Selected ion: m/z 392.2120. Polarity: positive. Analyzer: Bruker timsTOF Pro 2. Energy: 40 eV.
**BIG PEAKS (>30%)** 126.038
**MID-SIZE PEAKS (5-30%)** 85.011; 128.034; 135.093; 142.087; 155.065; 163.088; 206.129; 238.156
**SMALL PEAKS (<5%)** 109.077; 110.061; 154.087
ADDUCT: [M+H]+
FORMULA: C19H29N5O2S
SMILES: COCCN1C(=O)CC(CNCc2sc(C)nc2C)C1c1cnn(C)c1C
